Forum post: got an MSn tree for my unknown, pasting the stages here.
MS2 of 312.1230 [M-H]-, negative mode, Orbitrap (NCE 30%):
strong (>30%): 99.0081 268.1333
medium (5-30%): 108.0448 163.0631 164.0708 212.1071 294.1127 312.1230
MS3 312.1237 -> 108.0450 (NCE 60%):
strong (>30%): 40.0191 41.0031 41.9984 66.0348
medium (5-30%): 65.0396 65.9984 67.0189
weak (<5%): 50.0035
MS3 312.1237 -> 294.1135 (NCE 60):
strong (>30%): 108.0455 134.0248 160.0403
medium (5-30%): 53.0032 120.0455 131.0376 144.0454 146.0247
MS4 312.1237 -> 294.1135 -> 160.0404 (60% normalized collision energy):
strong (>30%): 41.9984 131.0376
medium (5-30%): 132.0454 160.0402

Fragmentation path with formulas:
C18H18NO4- -(C12H12O3)-> C6H6NO-
C18H18NO4- -(H2O)-> C18H16NO3- -(C9H10O)-> C9H6NO2-
Formula	C18H19NO4
Smiles	O=C(O)CCC(=O)Nc1cccc(OCCc2ccccc2)c1
